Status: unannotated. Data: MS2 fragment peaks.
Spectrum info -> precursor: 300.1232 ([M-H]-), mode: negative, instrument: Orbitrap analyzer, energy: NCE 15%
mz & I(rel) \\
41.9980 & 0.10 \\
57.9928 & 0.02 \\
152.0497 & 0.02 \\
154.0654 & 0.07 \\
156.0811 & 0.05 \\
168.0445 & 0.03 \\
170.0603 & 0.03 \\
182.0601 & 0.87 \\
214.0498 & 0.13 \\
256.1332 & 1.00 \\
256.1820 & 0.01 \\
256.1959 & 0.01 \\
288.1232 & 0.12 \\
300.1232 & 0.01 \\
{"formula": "C17H19NO4", "groups": "carboxylic acid, carbamate, benzene ring", "smiles": "CC(C)(C)OC(=O)NC(C(=O)O)c1ccc2ccccc2c1"}
